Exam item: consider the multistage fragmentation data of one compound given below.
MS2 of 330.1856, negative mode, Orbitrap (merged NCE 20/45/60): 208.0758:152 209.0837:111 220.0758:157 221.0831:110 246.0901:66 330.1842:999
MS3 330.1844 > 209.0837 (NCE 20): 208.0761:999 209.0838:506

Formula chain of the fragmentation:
C23H24NO- -(C9H13)-> C14H11NO-
ADDUCT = [M-H]-
FORMULA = C23H25NO
SMILES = CC(C)=CCCC1(C)C=Cc2c(c(C)cc3c2[nH]c2ccccc23)O1
NAME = C23H25NO
MAIN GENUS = Bergera
